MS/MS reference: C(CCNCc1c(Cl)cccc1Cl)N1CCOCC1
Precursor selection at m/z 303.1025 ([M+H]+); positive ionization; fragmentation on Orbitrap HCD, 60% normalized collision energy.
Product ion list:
56.049; 5.0
70.065; 4.6
100.076; 100.0
128.107; 67.3
158.976; 65.1
188.003; 2.2
216.034; 6.1
